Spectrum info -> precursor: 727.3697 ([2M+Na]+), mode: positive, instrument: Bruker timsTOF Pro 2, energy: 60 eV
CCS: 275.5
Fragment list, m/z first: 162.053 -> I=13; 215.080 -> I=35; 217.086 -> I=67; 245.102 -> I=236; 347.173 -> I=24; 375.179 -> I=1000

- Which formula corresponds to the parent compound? C20H24N4O2
- What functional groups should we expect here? amide, benzene ring
- Substance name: N-cyclopropyl-1-(oxolan-3-yl)-N-(1,2,3,4-tetrahydronaphthalen-1-yl)-1H-1,2,3-triazole-4-carboxamide
- Report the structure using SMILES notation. O=C(c1cn(C2CCOC2)nn1)N(C1CC1)C1CCCc2ccccc21
